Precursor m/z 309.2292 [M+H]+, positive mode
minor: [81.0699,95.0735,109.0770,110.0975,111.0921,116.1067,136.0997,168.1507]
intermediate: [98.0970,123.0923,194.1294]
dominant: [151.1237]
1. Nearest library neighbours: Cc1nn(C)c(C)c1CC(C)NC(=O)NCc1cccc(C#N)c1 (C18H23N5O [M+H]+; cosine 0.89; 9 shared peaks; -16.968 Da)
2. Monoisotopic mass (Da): 308.2212
3. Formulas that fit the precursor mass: C9H28N10S (0.0 ppm), C16H28N4O2 (+2.3 ppm), C14H33N2O3P (-3.1 ppm); 10 CHNOPSFCl formulas within 10 ppm
4. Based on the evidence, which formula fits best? C16H28N4O2
5. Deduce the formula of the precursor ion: C16H29N4O2+
6. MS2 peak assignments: 194.1294 C10H16N3O+; 168.1507 C9H18N3+; 151.1237 C9H15N2+; 123.0923 C7H11N2+; 109.0770 C6H9N2+; 98.0970 C6H12N+; 81.0699 C6H9+
7. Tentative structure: Cc1nn(C)c(C)c1CC(C)NC(=O)NC1CCCCC1O
8. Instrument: Bruker timsTOF Pro 2
9. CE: 40 eV
10. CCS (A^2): 171.2
